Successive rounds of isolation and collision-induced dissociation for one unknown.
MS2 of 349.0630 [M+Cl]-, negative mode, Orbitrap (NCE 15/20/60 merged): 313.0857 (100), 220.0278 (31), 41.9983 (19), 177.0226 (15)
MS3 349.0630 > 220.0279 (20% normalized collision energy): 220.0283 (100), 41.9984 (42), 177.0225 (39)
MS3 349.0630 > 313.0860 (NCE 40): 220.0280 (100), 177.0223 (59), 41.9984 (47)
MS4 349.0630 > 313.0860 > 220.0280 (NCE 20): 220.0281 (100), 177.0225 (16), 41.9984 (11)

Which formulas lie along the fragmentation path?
C16H15Cl2N4O- -(C6H8ClN)-> C10H7ClN3O-
C16H15Cl2N4O- -(ClH)-> C16H14ClN4O- -(C6H7N)-> C10H7ClN3O-
formula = C16H15ClN4O
smiles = CC(NC(=O)c1cn[nH]c1-c1cccc(Cl)c1)c1ccc[nH]1
